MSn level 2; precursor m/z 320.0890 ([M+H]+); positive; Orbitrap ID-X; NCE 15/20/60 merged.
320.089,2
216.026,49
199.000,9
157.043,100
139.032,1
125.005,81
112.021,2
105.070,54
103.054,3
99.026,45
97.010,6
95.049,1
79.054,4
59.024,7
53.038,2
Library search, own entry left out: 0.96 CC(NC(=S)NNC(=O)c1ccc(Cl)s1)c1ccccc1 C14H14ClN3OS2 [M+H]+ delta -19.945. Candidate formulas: C11H14FN3O7 (+0.5 ppm), C15H17N3OS2 (+1.3 ppm), C20H11F2NO (+2.7 ppm), C12H10FN7O3 (-3.7 ppm); 33 CHNOPSFCl formulas within 5 ppm. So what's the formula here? C15H17N3OS2. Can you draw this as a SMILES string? Cc1cc(C(=O)NNC(=S)NC(C)c2ccccc2)cs1.
